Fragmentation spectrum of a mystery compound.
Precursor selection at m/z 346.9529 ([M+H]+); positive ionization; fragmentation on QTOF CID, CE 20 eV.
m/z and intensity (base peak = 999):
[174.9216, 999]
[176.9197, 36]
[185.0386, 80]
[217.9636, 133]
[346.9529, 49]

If [M+H]+ is correct, the neutral compound is 346.9529 - 1.0073 = 345.9456 Da.
Allowing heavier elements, C11H11BrN2O2S2 fits at +3.2 ppm (RDBE 7).
Fragment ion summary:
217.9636 C7H9BrNS+, loss of C4H3NO2S
185.0386 C7H9N2O2S+, loss of C4H3BrS
174.9216 C5H4BrS+, loss of C6H8N2O2S
The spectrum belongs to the C11H11BrN2O2S2 compound CN(Cc1cc(Br)cs1)Cc1nc(C(=O)O)cs1.
